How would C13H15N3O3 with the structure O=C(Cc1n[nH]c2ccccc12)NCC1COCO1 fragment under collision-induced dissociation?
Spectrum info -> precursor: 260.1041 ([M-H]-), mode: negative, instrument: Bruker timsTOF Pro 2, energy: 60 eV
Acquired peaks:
101.040 : 57, 102.035 : 126, 115.030 : 31, 117.046 : 417, 130.053 : 298, 131.061 : 1000
Collision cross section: 160.6
